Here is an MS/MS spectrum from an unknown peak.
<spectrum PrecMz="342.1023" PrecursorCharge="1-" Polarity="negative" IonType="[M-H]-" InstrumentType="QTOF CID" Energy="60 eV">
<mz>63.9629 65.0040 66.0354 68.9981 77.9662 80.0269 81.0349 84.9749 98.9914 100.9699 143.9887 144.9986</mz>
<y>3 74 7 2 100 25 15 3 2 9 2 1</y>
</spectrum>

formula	C15H21NO6S
smiles	COCC1(C2CCC2)CN(S(=O)(=O)c2cc(C(=O)O)oc2C)C1
